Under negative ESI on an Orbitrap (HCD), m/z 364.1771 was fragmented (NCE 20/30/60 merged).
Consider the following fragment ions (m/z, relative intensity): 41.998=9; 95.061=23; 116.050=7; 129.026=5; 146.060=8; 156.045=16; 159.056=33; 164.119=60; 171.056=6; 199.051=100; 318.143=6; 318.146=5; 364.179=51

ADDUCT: [M-H]-
NEUTRAL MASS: 365.1852
CANDIDATE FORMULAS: C20H23N5O2 (-2.2 ppm), C13H28N5O5P (+4.3 ppm), C14H29Cl2N7 (-4.9 ppm); 21 CHNOPSFCl formulas within 5 ppm
FORMULA: C20H23N5O2
SMILES: c1(C2CCCN(C(=O)Cn3cc(C(N)=O)c4ccccc43)C2)cc(C)[nH]n1
